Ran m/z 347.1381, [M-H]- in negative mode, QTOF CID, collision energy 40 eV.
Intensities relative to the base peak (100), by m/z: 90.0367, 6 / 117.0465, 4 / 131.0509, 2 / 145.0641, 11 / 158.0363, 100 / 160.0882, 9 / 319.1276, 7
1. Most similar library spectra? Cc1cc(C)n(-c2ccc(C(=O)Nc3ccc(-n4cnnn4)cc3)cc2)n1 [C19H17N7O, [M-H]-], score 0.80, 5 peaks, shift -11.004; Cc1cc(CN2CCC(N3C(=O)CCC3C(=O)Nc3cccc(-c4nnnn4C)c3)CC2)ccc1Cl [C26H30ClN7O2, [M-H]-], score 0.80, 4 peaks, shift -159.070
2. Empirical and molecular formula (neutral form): C17H16N8O
3. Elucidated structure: Cc1cc(C(=O)Nc2cccc(-n3cnnn3)c2)c2c(C)nn(C)c2n1
